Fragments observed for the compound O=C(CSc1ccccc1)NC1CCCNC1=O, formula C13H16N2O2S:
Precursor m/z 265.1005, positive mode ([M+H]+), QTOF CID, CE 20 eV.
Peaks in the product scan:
Small (≤ 5 %): 150.038 [C8H8NS+] 247.091 [C13H15N2OS+]. Medium (5–30 %): 70.065 [C4H8N+] 123.027 [C7H7S+] 265.101 [C13H17N2O2S+]. Large (> 30 %): 115.087 [C5H11N2O+].
CCS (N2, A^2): 157.1
